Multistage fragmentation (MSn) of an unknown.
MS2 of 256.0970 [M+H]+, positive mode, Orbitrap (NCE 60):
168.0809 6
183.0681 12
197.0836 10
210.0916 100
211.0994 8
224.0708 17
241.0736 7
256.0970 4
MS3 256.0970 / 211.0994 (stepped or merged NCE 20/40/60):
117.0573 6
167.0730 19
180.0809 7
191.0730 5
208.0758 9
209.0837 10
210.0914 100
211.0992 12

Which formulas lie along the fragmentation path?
C15H14NO3+, minus CHO2 gives C14H13NO+
FORMULA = C15H13NO3
CLASS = 1-benzopyrans
SMILES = c1(C(C)C(=O)O)ccc2c(c1)Cc1cccnc1O2
NAME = pranoprofen
